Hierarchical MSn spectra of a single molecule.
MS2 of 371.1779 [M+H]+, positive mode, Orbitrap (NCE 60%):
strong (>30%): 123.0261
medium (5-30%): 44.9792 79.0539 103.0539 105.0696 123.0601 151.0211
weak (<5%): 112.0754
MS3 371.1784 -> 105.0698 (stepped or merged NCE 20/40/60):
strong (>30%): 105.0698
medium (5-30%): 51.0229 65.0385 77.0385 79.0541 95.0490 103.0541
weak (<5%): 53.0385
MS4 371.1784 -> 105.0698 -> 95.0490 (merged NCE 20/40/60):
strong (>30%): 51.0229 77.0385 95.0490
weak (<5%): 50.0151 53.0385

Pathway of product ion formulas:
C21H27N2O2S+ -(C13H18N2O2S)-> C8H9+
Molecular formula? C21H26N2O2S. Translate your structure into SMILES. Cc1cccc(C(CNC(=O)c2sccc2C2CC2)N2CCOCC2)c1.
